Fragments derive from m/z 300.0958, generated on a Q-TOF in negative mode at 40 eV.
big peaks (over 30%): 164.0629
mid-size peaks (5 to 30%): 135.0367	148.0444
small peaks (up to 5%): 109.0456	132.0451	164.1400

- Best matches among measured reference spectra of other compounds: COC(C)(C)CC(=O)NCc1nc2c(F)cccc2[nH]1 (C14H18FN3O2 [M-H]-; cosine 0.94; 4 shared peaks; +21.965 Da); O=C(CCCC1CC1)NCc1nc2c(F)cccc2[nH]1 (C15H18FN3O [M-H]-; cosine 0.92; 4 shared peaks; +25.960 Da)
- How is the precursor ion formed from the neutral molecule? [M-H]-
- Which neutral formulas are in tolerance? C16H13F2N3O (+1.4 ppm), C10H23NO5S2 (+4.4 ppm), C11H13F6N3 (+5.7 ppm); 38 CHNOPSFCl formulas within 10 ppm
- Which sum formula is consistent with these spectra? C16H13F2N3O
- Fragment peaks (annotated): 164.0629 C8H7FN3-; 148.0444 C8H5FN2-; 135.0367 C7H4FN2-; 109.0456 C7H6F-
- Proposed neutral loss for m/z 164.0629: C8H5FO
- Translate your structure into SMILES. c1(CC(=O)NCc2nc3cc(F)ccc3[nH]2)ccccc1F
